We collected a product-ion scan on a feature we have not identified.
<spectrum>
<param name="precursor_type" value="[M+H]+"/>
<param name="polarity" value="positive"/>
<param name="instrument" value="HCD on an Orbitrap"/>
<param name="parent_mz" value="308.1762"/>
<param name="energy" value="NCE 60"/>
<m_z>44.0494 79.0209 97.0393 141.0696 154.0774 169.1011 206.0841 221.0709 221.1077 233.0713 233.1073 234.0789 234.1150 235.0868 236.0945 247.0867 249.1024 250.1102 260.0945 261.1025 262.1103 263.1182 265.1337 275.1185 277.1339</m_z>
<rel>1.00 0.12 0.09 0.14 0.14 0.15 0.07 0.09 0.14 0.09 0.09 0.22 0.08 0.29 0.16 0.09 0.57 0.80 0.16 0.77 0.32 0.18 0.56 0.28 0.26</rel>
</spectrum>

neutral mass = 307.1685
precursor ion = C19H22N3O+
fragments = 265.1337 C17H17N2O+, 261.1025 C17H13N2O+, 250.1102 C16H14N2O+, 249.1024 C16H13N2O+, 44.0494 C2H6N+
formula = C19H21N3O
rdbe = 11
class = Organoheterocyclic compounds > Benzazepines
groups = aldehyde; tertiary amine; benzene ring; imidazole
smiles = CN1CCC(=C2c3ccccc3CCn3c(C=O)cnc32)CC1
name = Alcaftadine
